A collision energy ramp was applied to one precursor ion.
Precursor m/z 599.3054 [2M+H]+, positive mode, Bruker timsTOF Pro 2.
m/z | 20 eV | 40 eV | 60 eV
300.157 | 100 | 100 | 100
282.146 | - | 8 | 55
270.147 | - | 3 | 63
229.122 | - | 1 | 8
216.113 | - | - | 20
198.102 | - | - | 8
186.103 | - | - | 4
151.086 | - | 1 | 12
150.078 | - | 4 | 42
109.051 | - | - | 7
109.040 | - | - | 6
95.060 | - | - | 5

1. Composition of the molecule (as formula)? C14H17N7O
2. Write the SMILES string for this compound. Cc1cc(NC2CCOC2c2ccnn2C)n2ncnc2n1
